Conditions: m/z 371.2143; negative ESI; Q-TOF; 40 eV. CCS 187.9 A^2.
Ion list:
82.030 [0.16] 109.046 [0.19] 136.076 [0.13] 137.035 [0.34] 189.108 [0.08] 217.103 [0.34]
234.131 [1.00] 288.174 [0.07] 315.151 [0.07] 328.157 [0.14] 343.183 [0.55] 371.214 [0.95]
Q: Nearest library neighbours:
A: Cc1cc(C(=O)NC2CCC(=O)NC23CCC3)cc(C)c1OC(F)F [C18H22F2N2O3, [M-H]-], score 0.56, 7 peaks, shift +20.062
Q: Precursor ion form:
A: [M-H]-
Q: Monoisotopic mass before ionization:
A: 372.2213
Q: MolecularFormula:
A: C22H29FN2O2
Q: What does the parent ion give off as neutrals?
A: C2H4 (ethylene) to 343.183
Q: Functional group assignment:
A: amide, lactam, benzene ring, aryl fluoride
Q: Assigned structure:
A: O=C1CCC(NC(=O)C2(Cc3cccc(F)c3)CCCCC2)C2(CCC2)N1
